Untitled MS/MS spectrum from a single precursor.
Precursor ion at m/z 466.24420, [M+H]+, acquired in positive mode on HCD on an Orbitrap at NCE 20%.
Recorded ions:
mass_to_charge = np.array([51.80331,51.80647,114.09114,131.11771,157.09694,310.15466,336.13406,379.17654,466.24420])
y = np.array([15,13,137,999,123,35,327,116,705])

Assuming [M+H]+, subtracting the adduct gives 466.24420 - 1.0073 = 465.2369 Da for the neutral.
The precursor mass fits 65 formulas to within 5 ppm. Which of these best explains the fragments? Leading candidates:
C17H35N7O6S -0.1 ppm, 98%
C22H35ClF3N3O2 -0.1 ppm, 98%
C17H32F5N5O4 -1.1 ppm, 98%
C25H31N5O4 -1.5 ppm, 98%
Rather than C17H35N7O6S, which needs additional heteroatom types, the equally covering C25H31N5O4 is selected (-1.5 ppm, RDBE 13).
Annotated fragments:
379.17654 C21H23N4O3+, loss of morpholine (C4H9NO)
336.13406 C19H18N3O3+, loss of C6H14N2O
157.09694 C7H13N2O2+, loss of C18H19N3O2
131.11771 C6H15N2O+, loss of C19H17N3O3
114.09114 C6H12NO+, loss of C19H20N4O3
Identified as O=C(NCCN1CCOCC1)Nc1ccc(C(=O)C=Cc2cccc(N3CCOCC3)n2)cc1 (molecular formula C25H31N5O4).
